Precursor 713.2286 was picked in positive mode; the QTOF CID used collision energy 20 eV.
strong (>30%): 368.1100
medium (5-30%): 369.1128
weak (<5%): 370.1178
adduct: [2M+Na]+
formula: C19H20FNO2S
precursor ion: C38H40F2N2NaO4S2+
